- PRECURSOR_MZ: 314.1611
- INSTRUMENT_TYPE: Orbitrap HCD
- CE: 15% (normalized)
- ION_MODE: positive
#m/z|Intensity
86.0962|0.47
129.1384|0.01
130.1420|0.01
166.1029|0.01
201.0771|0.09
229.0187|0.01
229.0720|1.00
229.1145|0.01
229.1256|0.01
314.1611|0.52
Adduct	[M+H]+
Neutral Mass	313.1539
Formula	C16H19N5O2
Precursor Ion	C16H20N5O2+
Fragments	229.0720 C11H9N4O2+, 201.0771 C10H9N4O+, 86.0962 C5H12N+
Smiles	Cc1nc(-c2ncccn2)[nH]c(=O)c1CC(=O)N1CCC(C)C1
